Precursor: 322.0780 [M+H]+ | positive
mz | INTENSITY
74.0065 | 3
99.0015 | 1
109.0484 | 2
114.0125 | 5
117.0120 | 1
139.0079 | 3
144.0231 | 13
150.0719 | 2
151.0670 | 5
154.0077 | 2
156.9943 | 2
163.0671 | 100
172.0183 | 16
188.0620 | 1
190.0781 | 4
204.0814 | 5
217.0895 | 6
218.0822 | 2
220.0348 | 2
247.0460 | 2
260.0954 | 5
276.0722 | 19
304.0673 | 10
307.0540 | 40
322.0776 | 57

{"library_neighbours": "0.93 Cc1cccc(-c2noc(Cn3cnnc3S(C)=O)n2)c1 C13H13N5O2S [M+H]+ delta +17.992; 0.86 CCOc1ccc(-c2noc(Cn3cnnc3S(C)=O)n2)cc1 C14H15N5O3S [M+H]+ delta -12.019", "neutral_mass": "321.0696", "formula": "C13H12FN5O2S", "name": "3-(3-fluoro-4-methylphenyl)-5-[(3-methanesulfinyl-4H-1,2,4-triazol-4-yl)methyl]-1,2,4-oxadiazole", "smiles": "Cc1ccc(-c2noc(Cn3cnnc3S(C)=O)n2)cc1F", "instrument": "Bruker timsTOF Pro 2", "collision_energy": "20 eV", "ccs": "181.8"}
